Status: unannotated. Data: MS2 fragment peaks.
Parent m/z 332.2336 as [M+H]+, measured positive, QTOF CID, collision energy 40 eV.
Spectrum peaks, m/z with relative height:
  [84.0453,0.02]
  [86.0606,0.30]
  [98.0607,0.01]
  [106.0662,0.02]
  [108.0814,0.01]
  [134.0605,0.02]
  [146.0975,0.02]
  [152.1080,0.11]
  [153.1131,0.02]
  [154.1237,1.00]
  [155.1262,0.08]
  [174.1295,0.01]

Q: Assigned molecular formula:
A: C19H29N3O2
Q: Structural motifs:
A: amide; tertiary amine; benzene ring; morpholine
Q: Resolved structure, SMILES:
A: CN(C)Cc1cccc(NC(=O)C2COCCN2CC2CCC2)c1
